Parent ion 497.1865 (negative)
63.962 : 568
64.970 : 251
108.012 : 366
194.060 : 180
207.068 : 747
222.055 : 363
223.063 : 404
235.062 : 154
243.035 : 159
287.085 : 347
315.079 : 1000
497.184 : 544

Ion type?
[M-H]-
neutral_monoisotopic_mass:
498.1937
Possible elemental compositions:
C25H30N4O5S (+0.2 ppm), C16H29F2N8O6P (+4.4 ppm), C22H37Cl2F5S (+4.9 ppm); 174 CHNOPSFCl formulas within 5 ppm
Molecular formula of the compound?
C25H30N4O5S
Product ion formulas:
287.085 C15H15N2O2S-, 108.012 C2H6NO2S-, 63.962 O2S-
What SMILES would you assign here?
CN(C)S(=O)(=O)c1ccc(C(O)=C2C(=O)C(=O)N(CCN3CCCCC3)C2c2cccnc2)cc1
MS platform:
Orbitrap ID-X, MSn scans merged into one pseudo-MS2
CE:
stepped or merged NCE 20/40/45/60
